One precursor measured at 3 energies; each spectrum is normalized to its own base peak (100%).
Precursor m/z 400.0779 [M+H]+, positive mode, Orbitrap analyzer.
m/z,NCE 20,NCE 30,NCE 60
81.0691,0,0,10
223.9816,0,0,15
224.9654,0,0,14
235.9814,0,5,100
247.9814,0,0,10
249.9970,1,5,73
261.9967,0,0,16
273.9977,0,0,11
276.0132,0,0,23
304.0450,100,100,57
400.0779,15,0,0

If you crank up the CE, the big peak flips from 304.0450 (C14H15BrN3+) to 235.9814 (C9H7BrN3+).
Exercise: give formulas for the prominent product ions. 304.0450 C14H15BrN3+, 276.0132 C12H11BrN3+, 273.9977 C12H9BrN3+, 261.9967 C11H9BrN3+, 249.9970 C10H9BrN3+, 235.9814 C9H7BrN3+, 223.9816 C8H7BrN3+. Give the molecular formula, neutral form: C18H18BrN5O. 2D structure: Brc1ccc2nc(N3CCC(COc4cnccn4)CC3)ncc2c1.
